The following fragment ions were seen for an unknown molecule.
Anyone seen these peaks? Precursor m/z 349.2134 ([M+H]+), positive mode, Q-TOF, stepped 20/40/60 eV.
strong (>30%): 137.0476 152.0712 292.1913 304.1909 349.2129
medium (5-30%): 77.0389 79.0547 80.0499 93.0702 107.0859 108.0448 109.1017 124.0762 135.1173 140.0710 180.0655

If [M+H]+ is correct, the neutral compound is 349.2134 - 1.0073 = 348.2061 Da.
30 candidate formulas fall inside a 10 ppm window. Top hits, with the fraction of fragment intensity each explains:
C19H28N2O4 +3.5 ppm, 100%
C13H29N6O3P +6.5 ppm, 100%
C12H25FN8O3 +7.9 ppm, 98%
Fragment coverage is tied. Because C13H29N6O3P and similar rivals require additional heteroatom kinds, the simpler C19H28N2O4 is chosen (+3.5 ppm; RDBE 7).
Annotated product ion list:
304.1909 C18H26NO3+, loss of formamide (or NH3 + CO) (CH3NO)
292.1913 C17H26NO3+, loss of C2H3NO
152.0712 C8H10NO2+, loss of C11H19NO2
140.0710 C7H10NO2+, loss of C12H19NO2
137.0476 C7H7NO2+, loss of C12H22NO2
Record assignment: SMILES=COc1ccc(NC(=O)CC(C)C2CCCCC2)cc1OCC(N)=O; formula=C19H28N2O4
